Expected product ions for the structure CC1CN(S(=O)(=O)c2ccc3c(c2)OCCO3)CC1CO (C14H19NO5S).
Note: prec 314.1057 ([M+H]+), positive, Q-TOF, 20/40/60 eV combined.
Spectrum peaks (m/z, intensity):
BIG PEAKS (> 30 %):
107.0133 [C6H3O2+]; 135.0447 [C8H7O2+]; 199.0067 [C8H7O4S+]; 314.1066 [C14H20NO5S+]
MID-SIZE PEAKS (5–30 %):
77.0387 [C6H5+]; 79.0180 [C5H3O+]; 96.0813 [C6H10N+]; 98.0970 [C6H12N+]; 114.0920 [C6H12NO+]; 151.0394; 163.0504; 296.0956 [C14H18NO4S+]
